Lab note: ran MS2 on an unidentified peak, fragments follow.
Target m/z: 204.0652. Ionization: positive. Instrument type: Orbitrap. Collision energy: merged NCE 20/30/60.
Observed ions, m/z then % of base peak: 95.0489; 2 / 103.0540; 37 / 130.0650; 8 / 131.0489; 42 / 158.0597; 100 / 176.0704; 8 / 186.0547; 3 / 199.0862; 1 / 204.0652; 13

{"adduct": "[M+H]+", "fragments": "176.0704 C10H10NO2+; 158.0597 C10H8NO+; 130.0650 C9H8N+", "neutral_losses": "CO (carbon monoxide) to 176.0704; CH2O2 (formic acid (or H2O + CO)) to 158.0597", "formula": "C11H9NO3", "rdbe": "8", "smiles": "OC(=O)Cc1cc2ccccc2c(=O)[nH]1"}
